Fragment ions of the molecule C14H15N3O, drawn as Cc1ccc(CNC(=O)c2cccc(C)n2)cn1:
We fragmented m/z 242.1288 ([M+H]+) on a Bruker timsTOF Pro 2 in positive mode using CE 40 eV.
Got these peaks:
```
  77.039	0.17 <C6H5+>
  78.035	0.02 <C5H4N+>
  79.055	0.11
  92.050	0.15 <C6H6N+>
  94.065	0.25 <C6H8N+>
  106.065	0.60 <C7H8N+>
  107.073	0.37 <C7H9N+>
  121.076	0.02 <C7H9N2+>
  149.071	1.00 <C8H9N2O+>
  182.084	0.02
  197.108	0.02
  224.119	0.02 <C14H14N3+>
```
CCS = 161.1
